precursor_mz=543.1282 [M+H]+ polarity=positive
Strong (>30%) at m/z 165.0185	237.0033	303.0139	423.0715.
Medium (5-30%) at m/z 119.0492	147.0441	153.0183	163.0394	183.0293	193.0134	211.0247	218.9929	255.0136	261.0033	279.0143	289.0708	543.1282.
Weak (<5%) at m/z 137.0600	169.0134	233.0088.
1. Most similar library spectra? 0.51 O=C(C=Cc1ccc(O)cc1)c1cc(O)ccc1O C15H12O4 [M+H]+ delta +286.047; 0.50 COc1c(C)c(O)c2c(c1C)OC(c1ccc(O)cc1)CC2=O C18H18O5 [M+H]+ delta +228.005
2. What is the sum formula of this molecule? C30H22O10
3. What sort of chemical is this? Biflavonoids and polyflavonoids
4. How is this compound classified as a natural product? Shikimates and Phenylpropanoids > Flavonoids > Flavanones
5. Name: Rhusflavone
6. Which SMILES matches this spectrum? c1(-c2c(O)cc3c(c2O)C(=O)CC(c2ccc(O)cc2)O3)c(O)cc(O)c2c1OC(c1ccc(O)cc1)CC2=O
7. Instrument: Orbitrap ID-X
8. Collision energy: merged NCE 20/30/60
